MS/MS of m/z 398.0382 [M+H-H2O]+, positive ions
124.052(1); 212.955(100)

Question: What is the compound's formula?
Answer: C20H18BrNO4
Question: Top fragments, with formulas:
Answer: 212.955 C8H6BrO2+
Question: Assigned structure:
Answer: COc1ccc(Br)c(C(=O)NCC(O)c2ccc(-c3ccco3)cc2)c1
Question: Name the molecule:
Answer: 2-bromo-N-{2-[4-(furan-2-yl)phenyl]-2-hydroxyethyl}-5-methoxybenzamide
Question: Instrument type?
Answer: Orbitrap ID-X
Question: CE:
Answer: 30% (normalized)
